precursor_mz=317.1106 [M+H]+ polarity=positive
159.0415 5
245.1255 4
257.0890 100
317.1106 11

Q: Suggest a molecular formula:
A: C14H15F3N2O3
Q: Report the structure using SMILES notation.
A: O=C(O)CC1C(=O)NCCN1Cc1cccc(C(F)(F)F)c1
Q: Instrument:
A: Orbitrap ID-X
Q: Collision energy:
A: 20% (normalized)
